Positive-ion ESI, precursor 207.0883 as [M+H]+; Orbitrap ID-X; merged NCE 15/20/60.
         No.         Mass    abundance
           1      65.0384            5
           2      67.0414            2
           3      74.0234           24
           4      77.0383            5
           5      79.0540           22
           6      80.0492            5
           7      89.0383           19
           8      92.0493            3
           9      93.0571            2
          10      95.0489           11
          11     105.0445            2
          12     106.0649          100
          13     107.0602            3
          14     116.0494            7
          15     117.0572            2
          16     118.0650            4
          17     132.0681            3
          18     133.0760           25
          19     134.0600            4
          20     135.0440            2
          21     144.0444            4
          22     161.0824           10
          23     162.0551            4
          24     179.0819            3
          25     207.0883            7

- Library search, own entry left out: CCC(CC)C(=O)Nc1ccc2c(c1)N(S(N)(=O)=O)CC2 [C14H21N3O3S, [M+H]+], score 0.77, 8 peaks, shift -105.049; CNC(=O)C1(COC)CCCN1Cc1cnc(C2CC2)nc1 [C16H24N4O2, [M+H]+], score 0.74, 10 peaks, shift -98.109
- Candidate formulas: C6H11FN4O3 (-2.4 ppm), C9H10N4O2 (+3.1 ppm), C7H15N2O3P (-4.9 ppm)
- Best-fit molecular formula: C9H10N4O2
- Assign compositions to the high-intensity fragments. 89.0383 C7H5+, 79.0540 C6H7+, 74.0234 C2H4NO2+
- State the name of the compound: 4-Azido-L-phenylalanine
- Propose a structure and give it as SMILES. c1(N=[N+]=[N-])ccc(CC(N)C(=O)O)cc1
